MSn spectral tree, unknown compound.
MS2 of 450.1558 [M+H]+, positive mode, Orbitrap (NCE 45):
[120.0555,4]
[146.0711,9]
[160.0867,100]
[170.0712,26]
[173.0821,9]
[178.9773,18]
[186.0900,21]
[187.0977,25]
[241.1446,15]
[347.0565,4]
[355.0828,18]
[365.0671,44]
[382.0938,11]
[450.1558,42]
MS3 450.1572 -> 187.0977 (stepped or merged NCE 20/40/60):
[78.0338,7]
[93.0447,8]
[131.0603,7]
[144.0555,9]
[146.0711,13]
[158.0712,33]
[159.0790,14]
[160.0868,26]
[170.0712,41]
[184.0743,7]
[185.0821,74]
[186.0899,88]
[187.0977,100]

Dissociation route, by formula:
C21H23F3N5OS+ -(C11H12F3NOS)-> C10H11N4+
Formula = C21H22F3N5OS
Smiles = O=C(c1ccc(C(F)(F)F)s1)N1CCC2(C1)Nc1cccnc1N=C2NC1CCCC1
